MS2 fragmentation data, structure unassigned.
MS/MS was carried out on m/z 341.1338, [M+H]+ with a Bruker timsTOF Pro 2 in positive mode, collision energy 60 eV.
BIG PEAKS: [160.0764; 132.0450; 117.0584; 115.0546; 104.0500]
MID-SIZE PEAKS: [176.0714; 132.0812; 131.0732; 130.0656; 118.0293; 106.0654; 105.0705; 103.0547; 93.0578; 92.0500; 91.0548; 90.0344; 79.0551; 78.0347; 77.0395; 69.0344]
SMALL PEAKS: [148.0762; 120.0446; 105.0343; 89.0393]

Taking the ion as [M+H]+, the neutral mass is 341.1338 - 1.0073 = 340.1265 Da.
Taking C16H21FN2O3S from the 68 candidates at 10 ppm (+2.4 ppm error, RDBE 7).
Observed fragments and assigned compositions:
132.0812 C9H10N+, loss of C7H12FNO3S
131.0732 C9H9N+, loss of C7H13FNO3S
130.0656 C9H8N+, loss of C7H14FNO3S
115.0546 C9H7+, loss of C7H15FN2O3S
104.0500 C7H6N+, loss of C9H16FNO3S
103.0547 C8H7+, loss of C8H15FN2O3S
92.0500 C6H6N+, loss of C10H16FNO3S
Everything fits 1-{4-[(3-fluoro-3-methylpiperidin-1-yl)sulfonyl]phenyl}pyrrolidin-2-one, C16H21FN2O3S, SMILES CC1(F)CCCN(S(=O)(=O)c2ccc(N3CCCC3=O)cc2)C1.
